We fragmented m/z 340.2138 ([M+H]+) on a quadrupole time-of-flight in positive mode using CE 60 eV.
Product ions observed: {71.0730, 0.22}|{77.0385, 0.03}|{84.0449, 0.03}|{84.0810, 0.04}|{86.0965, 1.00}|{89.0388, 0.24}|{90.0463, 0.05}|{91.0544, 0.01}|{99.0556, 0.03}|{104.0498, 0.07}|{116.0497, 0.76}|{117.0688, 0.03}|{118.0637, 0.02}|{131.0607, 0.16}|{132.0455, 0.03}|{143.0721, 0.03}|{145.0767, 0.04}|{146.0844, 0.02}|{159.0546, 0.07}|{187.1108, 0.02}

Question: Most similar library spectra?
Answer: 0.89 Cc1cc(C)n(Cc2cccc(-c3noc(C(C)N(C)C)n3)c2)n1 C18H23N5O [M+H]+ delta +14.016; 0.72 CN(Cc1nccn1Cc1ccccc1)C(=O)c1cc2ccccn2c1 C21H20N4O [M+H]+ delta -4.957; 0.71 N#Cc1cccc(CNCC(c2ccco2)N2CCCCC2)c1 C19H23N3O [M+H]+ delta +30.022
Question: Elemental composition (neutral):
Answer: C19H25N5O
Question: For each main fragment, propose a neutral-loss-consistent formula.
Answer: 89.0388 C7H5+; 86.0965 C5H12N+; 71.0730 C4H9N+
Question: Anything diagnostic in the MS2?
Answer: 77.0385 = phenyl
Question: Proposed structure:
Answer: CCC(c1nc(-c2cccc(Cn3nc(C)cc3C)c2)no1)N(C)C
